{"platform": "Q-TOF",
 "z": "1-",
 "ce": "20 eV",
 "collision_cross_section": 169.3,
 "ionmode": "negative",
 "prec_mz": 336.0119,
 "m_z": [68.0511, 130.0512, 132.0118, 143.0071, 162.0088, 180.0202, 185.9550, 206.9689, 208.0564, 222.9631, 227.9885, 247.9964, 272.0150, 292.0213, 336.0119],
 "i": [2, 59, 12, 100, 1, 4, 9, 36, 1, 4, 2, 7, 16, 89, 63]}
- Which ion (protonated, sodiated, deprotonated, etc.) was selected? [M-H]-
- Give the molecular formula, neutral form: C12H13ClFNO5S
- Structure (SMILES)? O=C(O)C1COCCN1S(=O)(=O)Cc1c(F)cccc1Cl
- Record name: 4-[(2-chloro-6-fluorophenyl)methanesulfonyl]morpholine-3-carboxylic acid
